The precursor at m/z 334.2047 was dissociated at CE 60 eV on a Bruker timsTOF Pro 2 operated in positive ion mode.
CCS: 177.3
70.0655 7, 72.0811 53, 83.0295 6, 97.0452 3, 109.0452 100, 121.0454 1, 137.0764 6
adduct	[M+H]+
candidate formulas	C17H24FN5O (+2.8 ppm), C18H33Cl2N (-4.7 ppm), C12H24F5N5 (+6.7 ppm); 17 CHNOPSFCl formulas within 10 ppm
formula	C17H24FN5O
fragments	137.0764 C9H10F+; 109.0452 C7H6F+; 72.0811 C4H10N+; 70.0655 C4H8N+
diagnostic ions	109.0452 = fluorobenzyl
smiles	CN(C)CCn1ccc(NC(=O)NC(C)(C)c2cccc(F)c2)n1
